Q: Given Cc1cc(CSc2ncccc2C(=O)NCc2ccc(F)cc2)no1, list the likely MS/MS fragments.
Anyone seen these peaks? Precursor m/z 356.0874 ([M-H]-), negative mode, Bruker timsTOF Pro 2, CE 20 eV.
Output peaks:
major [> 30 %] at m/z 110.0070 [C5H4NS-] 261.0505 [C13H10FN2OS-] 356.0892 [C18H15FN3O2S-].
moderate [5–30 %] at m/z 82.0300 [C4H4NO-] 94.0300 [C5H4NO-] 260.0418 273.0496.
minor [≤ 5 %] at m/z 96.0456 [C5H6NO-] 122.0412 [C7H5FN-] 133.0404 [C7H5N2O-] 150.0023 [C7H4NOS-] 164.0041 [C7H4N2OS-] 201.0663 229.0779 [C13H10FN2O-] 231.0215 272.0425.
